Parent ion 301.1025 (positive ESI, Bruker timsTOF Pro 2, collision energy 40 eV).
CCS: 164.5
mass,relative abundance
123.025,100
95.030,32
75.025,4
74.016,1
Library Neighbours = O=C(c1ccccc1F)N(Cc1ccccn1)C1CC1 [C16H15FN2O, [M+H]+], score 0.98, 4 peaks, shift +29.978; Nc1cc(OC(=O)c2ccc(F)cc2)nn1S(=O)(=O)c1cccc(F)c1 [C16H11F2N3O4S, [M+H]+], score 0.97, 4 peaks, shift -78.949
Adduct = [M+H]+
Formula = C13H17FN2O3S
Fragments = 123.025 C7H4FO+; 95.030 C6H4F+
Smiles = CCNS(=O)(=O)C1CCN(C(=O)c2ccc(F)cc2)C1
